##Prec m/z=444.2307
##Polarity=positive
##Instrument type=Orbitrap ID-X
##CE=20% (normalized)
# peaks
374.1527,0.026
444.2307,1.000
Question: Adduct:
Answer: [M+H]+
Question: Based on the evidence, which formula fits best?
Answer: C24H33N3O3S
Question: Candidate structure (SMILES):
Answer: CCCCCn1c(SCC(=O)C(C)(C)C)nc2cc(C(=O)N3CCCC3)ccc2c1=O
